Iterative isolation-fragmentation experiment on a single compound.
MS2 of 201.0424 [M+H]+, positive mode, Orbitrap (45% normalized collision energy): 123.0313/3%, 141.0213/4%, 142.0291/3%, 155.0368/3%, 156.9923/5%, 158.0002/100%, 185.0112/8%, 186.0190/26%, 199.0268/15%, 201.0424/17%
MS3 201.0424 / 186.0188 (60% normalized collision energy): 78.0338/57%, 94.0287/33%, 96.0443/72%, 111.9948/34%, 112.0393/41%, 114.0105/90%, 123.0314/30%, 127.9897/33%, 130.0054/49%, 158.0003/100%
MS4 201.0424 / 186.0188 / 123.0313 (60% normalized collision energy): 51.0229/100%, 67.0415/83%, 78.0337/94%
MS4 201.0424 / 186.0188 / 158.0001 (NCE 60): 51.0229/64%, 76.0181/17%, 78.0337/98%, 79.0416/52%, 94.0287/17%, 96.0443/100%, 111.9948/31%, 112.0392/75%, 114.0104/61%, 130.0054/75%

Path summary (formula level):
C8H10ClN2O2+, minus CH3 gives C7H7ClN2O2+, minus CH2ClN gives C6H5NO2+
C8H10ClN2O2+, minus CH3 gives C7H7ClN2O2+, minus CH2N gives C6H5ClNO2+
Question: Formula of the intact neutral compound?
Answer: C8H9ClN2O2
Question: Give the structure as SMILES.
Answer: CN(C)c1ncc(C(=O)O)cc1Cl
Question: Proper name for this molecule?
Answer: 5-chloro-6-(dimethylamino)pyridine-3-carboxylic acid
